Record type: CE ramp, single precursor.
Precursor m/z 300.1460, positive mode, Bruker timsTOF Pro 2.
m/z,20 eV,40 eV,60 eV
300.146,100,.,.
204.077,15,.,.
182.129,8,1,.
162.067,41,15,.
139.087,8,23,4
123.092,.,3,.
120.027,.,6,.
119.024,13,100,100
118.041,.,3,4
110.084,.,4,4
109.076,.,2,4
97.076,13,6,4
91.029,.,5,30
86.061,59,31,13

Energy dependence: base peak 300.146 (C15H18N5O2+) at low CE -> 119.024 (C6H3N2O+) at high CE.
1. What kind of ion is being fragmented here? [M+H]+
2. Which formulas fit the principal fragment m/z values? 204.077 C10H10N3O2+, 162.067 C8H8N3O+, 139.087 C7H11N2O+, 119.024 C6H3N2O+, 97.076 C5H9N2+, 91.029 C5H3N2+, 86.061 C4H8NO+
3. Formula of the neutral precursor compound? C15H17N5O2
4. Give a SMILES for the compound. C(#N)c1cc(C(=O)N2CCOCC2c2c(C)n[nH]c2C)c[nH]1
